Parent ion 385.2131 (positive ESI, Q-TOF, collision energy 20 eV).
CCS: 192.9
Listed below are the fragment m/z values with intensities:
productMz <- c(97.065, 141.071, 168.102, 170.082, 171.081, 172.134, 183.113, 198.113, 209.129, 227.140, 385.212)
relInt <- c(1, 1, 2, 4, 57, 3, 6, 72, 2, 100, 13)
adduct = [M+H]+
formula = C22H28N2O4
smiles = COc1ccc2ccccc2c1CNC(=O)N1CC(C)OC2(CCOCC2)C1
